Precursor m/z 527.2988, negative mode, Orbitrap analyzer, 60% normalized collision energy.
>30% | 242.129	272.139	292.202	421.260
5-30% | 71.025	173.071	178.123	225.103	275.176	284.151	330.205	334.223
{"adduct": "[M+HCOO]-", "formula": "C26H38N6O3", "smiles": "NC(=O)C(Cc1ccccc1)NC(=O)C(CCCN=C(N)N)NC(=O)C12CC3CC(CC(C3)C1)C2"}
